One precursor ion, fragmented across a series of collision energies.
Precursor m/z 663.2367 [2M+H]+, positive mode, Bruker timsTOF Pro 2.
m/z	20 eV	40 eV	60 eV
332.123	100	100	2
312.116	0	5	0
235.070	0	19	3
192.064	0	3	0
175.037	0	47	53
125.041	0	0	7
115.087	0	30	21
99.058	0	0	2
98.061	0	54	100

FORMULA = C14H16F3N3O3
SMILES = CN1CC(NC(=O)NCc2ccc(OC(F)F)cc2F)CC1=O
